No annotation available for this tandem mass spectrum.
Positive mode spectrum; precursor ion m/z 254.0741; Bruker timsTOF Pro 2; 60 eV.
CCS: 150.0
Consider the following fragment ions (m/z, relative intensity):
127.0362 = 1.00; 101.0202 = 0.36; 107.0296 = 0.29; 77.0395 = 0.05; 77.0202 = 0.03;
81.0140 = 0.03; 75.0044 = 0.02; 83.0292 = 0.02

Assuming [M+H]+, subtracting the adduct gives 254.0741 - 1.0073 = 253.0668 Da for the neutral.
Formula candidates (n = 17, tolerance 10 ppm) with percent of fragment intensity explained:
C11H9F2N3O2 +2.1 ppm, 100%
C8H10F3N3O3 -2.4 ppm, 84%
C9H14F2NO3P -4.4 ppm, 84%
C11H9F2N3O2 was retained as the molecular formula: +2.1 ppm, RDBE 8, best fragment agreement.
Candidate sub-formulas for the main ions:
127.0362 C7H5F2+, loss of C4H5N3O2
107.0296 C7H4F+, loss of C4H6FN3O2
Each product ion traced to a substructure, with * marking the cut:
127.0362 *Cc1ccc(F)cc1F
The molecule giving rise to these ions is Cc1c(C(=O)O)nnn1Cc1ccc(F)cc1F (C11H9F2N3O2).
